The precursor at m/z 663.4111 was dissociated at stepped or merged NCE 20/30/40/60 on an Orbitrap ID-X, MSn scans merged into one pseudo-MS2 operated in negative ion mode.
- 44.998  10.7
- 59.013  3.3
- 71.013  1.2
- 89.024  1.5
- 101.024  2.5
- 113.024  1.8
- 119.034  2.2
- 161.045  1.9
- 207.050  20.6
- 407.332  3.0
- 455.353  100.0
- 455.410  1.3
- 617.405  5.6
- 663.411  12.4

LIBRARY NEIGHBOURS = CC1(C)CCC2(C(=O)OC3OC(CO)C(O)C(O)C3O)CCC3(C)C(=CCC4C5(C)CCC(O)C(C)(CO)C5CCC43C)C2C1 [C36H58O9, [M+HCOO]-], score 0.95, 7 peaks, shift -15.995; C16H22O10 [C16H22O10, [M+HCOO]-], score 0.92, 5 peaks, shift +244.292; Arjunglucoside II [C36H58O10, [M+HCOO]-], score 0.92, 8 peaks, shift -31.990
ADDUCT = [M+HCOO]-
NEUTRAL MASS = 618.4132
FORMULA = C36H58O8
FRAGMENTS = 455.353 C30H47O3-; 207.050 C7H11O7-; 44.998 CHO2-
DIAGNOSTIC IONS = 59.013 = acetate or sugar cross-ring ion
CLASS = Prenol lipids
NP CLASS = Terpenoids > Triterpenoids
SMILES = CC1(C)CCC2(C(=O)OC3OC(CO)C(O)C(O)C3O)CCC3(C)C(=CCC4C5(C)CCC(O)C(C)(C)C5CCC43C)C2C1
REPORTED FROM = Panax japonicus, Hemsleya macrosperma, Hemsleya graciliflora, Hemsleya chinensis and 5 more
